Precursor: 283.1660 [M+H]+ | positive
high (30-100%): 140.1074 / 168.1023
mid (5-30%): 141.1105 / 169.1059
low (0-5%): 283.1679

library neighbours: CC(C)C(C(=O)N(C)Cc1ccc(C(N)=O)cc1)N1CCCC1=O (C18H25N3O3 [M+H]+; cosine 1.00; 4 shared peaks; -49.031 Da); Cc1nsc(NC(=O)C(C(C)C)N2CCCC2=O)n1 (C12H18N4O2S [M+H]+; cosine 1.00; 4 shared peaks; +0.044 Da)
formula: C14H22N2O4
smiles: CC(C)C(C(=O)N1CCC(C(=O)O)C1)N1CCCC1=O
instrument: Bruker timsTOF Pro 2
collision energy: 20 eV
ccs: 161.5
